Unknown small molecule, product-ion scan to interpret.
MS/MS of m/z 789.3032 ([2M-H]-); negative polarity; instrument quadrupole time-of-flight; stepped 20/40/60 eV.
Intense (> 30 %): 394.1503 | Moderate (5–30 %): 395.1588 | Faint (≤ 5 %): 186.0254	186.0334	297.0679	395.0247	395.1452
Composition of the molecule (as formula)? C18H20F3N5O2. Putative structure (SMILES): c1c(C(F)(F)F)ccc2nnc(CNC(=O)C3CC(=O)N(C4CCCC4)C3)n12.
